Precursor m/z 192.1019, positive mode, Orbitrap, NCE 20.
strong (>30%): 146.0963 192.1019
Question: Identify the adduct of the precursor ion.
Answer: [M+H]+
Question: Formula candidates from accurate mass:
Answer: C11H13NO2 (0.0 ppm), C6H14ClN5 (+4.5 ppm)
Question: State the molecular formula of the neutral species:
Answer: C11H13NO2
Question: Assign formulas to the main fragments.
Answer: 146.0963 C10H12N+
Question: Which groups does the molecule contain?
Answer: carboxylic acid, aniline nitrogen, benzene ring, pyrrolidine
Question: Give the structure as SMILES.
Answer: O=C(O)C1CCCN1c1ccccc1
